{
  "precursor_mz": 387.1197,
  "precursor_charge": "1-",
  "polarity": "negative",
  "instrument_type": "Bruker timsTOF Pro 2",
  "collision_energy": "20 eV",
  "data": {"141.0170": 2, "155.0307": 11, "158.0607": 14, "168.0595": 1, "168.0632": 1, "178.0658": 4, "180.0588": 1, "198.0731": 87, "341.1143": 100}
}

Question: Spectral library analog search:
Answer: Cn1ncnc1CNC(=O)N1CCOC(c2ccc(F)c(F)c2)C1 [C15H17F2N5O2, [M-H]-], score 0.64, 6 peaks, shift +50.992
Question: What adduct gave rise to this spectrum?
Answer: [M+HCOO]-
Question: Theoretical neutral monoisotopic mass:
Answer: 342.1214
Question: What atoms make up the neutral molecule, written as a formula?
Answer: C16H20F2N2O2S
Question: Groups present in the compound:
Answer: urea; thioether; benzene ring; morpholine; aryl fluoride
Question: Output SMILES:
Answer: O=C(NC1CCSCC1)N1CCOC(c2ccc(F)c(F)c2)C1
Question: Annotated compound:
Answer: 2-(3,4-difluorophenyl)-N-(thian-4-yl)morpholine-4-carboxamide
